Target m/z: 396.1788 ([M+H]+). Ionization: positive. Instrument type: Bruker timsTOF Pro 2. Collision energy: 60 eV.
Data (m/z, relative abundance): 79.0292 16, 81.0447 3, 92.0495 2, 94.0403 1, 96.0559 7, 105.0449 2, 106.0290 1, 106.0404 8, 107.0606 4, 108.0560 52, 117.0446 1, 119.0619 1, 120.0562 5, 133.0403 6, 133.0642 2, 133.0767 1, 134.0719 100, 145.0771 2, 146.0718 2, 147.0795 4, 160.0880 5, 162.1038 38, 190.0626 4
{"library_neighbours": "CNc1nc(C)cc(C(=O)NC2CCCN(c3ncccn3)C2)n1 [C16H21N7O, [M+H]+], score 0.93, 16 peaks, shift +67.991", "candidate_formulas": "C13H27Cl2N9O (-0.1 ppm), C14H30ClF3N3O2P (-0.3 ppm), C19H21N7O3 (+2.4 ppm), C16H25ClF3N5O (+3.9 ppm), C15H29ClF3NO5 (+7.3 ppm); 91 CHNOPSFCl formulas within 10 ppm", "formula": "C19H21N7O3", "precursor_ion": "C19H22N7O3+", "smiles": "Cn1c(=O)c2ccc(C(=O)NC3CCCN(c4ncccn4)C3)nc2n(C)c1=O", "name": "1,3-dimethyl-2,4-dioxo-N-[1-(pyrimidin-2-yl)piperidin-3-yl]-1H,2H,3H,4H-pyrido[2,3-d]pyrimidine-7-carboxamide"}
